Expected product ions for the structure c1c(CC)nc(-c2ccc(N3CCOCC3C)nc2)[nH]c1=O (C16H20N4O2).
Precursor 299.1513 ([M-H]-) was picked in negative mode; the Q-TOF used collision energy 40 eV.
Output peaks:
299.1522:100[C16H19N4O2-] 239.0943:94[C13H11N4O-] 227.0939:73[C12H11N4O-] 213.0796:52[C11H9N4O-] 241.1087:50[C13H13N4O-] 253.1092:20[C14H13N4O-] 186.0669:20[C10H8N3O-] 255.1248:13[C14H15N4O-] 199.0736:11 257.1048:10[C13H13N4O2-] 200.0821:9[C11H10N3O-] 226.0852:8
